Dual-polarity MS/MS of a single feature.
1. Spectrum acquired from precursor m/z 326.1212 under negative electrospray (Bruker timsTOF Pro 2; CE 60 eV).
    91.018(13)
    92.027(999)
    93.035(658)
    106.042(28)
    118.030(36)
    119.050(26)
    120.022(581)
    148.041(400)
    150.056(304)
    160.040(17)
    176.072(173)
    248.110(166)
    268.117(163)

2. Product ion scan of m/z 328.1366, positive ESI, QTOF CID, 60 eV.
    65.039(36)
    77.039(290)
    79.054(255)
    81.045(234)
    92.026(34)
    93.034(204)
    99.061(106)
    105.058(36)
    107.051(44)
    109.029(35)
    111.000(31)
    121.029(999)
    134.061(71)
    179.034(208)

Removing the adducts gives 327.1285 from 326.1212 as [M-H]-, 327.1293 from 328.1366 as [M+H]+.
{"formula": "C16H19F2NO4", "fragments": "from the [M+H]+ precursor, 179.034 C9H7O4+, 121.029 C7H5O2+, 93.034 C6H5O+, 79.054 C6H7+, 77.039 C6H5+", "smiles": "CN(C(=O)c1ccc(OCC(=O)O)cc1)C1CCC(F)(F)CC1", "name": "2-{4-[(4,4-difluorocyclohexyl)(methyl)carbamoyl]phenoxy}acetic acid"}
